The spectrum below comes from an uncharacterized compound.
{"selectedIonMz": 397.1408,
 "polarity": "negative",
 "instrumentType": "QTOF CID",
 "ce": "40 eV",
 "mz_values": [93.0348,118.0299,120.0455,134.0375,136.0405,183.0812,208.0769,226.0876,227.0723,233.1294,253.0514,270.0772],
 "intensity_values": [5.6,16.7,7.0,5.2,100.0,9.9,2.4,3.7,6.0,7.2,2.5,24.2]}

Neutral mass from [M-H]-: 397.1408 + 1.0073 = 398.1481 Da.
Formula: C21H22N2O6, +0.7 ppm, RDBE 12 (one of 141 candidates at 10 ppm).
Explained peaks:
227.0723 C14H11O3-, loss of C7H10N2O3
226.0876 C14H12NO2-, loss of C7H9NO4
183.0812 C13H11O-, loss of C8H10N2O5
136.0405 C7H6NO2-, loss of C14H15NO4
134.0375 C8H6O2-, loss of C13H15N2O4
120.0455 C7H6NO-, loss of C14H15NO5
118.0299 C7H4NO-, loss of C14H17NO5
93.0348 C6H5O-, loss of C15H16N2O5
Fragment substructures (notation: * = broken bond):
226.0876 *c1cccc(COc2ccccc2C(N)=O)c1
183.0812 *c1cccc(COc2ccccc2*)c1
136.0405 *Oc1ccccc1C(N)=O
120.0455 *c1ccccc1C(N)=O
What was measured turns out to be NC(=O)c1ccccc1OCc1cccc(C(=O)N2CCOC(CC(=O)O)C2)c1, i.e. C21H22N2O6.
